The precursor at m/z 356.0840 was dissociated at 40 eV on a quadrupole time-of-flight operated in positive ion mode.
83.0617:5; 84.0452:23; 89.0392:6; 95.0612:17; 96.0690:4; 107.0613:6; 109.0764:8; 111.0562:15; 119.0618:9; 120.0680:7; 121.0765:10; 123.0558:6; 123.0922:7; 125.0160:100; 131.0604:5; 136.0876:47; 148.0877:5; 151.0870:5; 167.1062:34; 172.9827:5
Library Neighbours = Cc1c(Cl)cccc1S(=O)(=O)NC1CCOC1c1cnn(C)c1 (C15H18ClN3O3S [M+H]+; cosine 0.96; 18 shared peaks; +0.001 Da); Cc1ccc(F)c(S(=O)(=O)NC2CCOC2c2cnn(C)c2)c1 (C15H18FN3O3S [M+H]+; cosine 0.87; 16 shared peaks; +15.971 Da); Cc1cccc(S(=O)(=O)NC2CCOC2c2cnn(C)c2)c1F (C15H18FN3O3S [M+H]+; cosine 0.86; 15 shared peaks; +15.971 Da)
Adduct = [M+H]+
Neutral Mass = 355.0757
Candidate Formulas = C9H13F3N7O3P (-0.7 ppm), C12H12F2N7O2P (+2.6 ppm), C15H18ClN3O3S (+2.8 ppm), C10H20F3NO5S2 (+9.1 ppm); 115 CHNOPSFCl formulas within 10 ppm
Formula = C15H18ClN3O3S
Diagnostic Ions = 125.0160 = chlorobenzyl
Rdbe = 8
Smiles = Cc1ccc(Cl)cc1S(=O)(=O)NC1CCOC1c1cnn(C)c1
Name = 5-chloro-2-methyl-N-[(2R,3S)-2-(1-methyl-1H-pyrazol-4-yl)oxolan-3-yl]benzene-1-sulfonamide
